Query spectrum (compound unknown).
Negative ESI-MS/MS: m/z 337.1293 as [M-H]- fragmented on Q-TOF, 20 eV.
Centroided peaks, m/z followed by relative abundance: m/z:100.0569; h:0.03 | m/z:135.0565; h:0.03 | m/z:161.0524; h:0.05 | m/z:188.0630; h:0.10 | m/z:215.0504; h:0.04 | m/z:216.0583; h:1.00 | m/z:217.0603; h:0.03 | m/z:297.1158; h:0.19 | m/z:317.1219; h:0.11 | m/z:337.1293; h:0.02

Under [M-H]-, neutral M equals 337.1293 + 1.0073 = 338.1366 Da.
56 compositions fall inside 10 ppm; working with C16H17F3N4O (+3.3 ppm; RDBE 9).
Main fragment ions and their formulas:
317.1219 C16H15F2N4O-, loss of hydrogen fluoride (FH)
297.1158 C16H14FN4O-, loss of F2H2
216.0583 C11H7FN3O-, loss of C5H9F2N
188.0630 C10H7FN3-, loss of C6H9F2NO
161.0524 C9H6FN2-, loss of C7H10F2N2O
Final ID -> O=C(NCc1ccc(-n2ccnc2)c(F)c1)N1CCCC1C(F)F | C16H17F3N4O
